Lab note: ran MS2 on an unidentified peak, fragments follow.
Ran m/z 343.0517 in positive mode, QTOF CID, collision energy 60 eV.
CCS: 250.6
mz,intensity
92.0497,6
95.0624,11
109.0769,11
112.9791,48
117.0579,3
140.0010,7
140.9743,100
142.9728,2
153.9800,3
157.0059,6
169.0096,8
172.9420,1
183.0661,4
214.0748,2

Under [M+H]+, neutral M equals 343.0517 - 1.0073 = 342.0444 Da.
Mass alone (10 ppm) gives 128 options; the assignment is C14H15ClN2O4S, error +0.9 ppm, RDBE 8.
Fragment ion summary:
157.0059 C7H6ClO2+, loss of C7H10N2O2S
140.9743 C6H2ClO2+, loss of C8H14N2O2S
112.9791 C5H2ClO+, loss of C9H14N2O3S
109.0769 C6H9N2+, loss of C8H7ClO4S
92.0497 C6H6N+, loss of C8H10ClNO4S
Fragment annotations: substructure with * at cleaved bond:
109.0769 *NC1(C#N)CC1(C)C
92.0497 *C1(C#N)CC1(C)C
In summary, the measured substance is CC1(C)CC1(C#N)NS(=O)(=O)c1cc2c(cc1Cl)OCCO2, of composition C14H15ClN2O4S.
